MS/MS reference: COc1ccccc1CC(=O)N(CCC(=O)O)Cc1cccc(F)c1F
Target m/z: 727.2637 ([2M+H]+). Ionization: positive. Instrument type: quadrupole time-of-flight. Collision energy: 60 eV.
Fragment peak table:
91.055 = 12 = C7H7+; 93.070 = 4 = C7H9+; 121.065 = 100 = C8H9O+; 198.070 = 8; 198.076 = 2; 216.083 = 95 = C10H12F2NO2+; 224.127 = 2 = C12H18NO3+
